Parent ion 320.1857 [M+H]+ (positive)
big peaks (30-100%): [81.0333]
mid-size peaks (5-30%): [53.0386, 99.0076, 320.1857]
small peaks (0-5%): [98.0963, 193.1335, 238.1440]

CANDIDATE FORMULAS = C18H25NO4 (+0.2 ppm), C16H27F2NOS (+0.9 ppm), C8H23F2N7O4 (+1.5 ppm), C13H26ClN5O2 (+2.9 ppm), C13H25F4NO3 (+4.3 ppm); 11 CHNOPSFCl formulas within 5 ppm
FORMULA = C18H25NO4
FRAGMENTS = 238.1440 C13H20NO3+, 81.0333 C5H5O+, 53.0386 C4H5+
SMILES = CCCOC(=O)C1C2C=CC3(CN(C4CCCCC4)C(=O)C13)O2
INSTRUMENT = Orbitrap ID-X, MSn scans merged into one pseudo-MS2
COLLISION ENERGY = NCE 15/20/30/40/60 merged
